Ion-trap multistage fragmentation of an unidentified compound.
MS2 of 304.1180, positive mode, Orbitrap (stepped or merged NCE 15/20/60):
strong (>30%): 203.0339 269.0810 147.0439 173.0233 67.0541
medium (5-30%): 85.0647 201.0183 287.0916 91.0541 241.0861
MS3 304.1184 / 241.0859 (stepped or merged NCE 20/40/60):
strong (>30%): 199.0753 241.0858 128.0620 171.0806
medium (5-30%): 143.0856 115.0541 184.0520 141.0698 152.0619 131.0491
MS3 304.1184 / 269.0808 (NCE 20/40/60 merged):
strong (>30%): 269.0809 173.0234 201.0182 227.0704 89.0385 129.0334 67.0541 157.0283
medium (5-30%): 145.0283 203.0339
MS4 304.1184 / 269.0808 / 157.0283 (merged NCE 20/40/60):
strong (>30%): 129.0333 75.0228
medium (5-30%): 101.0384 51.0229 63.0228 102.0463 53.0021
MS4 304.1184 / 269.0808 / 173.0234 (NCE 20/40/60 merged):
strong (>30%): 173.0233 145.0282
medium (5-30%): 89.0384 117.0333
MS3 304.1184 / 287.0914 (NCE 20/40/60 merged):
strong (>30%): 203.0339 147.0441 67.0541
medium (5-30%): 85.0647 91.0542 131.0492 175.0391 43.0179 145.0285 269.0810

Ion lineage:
C16H18NO5+, minus CH5NO2 gives C15H13O3+
C16H18NO5+, minus H5NO gives C16H13O4+, minus C6H8O2 gives C10H5O2+
C16H18NO5+, minus H5NO gives C16H13O4+, minus C6H8O gives C10H5O3+
C16H18NO5+, minus H3N gives C16H15O5+
Name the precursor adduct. [M+NH4]+. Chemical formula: C16H14O5. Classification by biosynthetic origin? Shikimates and Phenylpropanoids; Coumarins; Furocoumarins. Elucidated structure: CC1(C)OC1COc1c2occc2cc2ccc(=O)oc12. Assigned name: Heraclenin. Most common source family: Apiaceae.
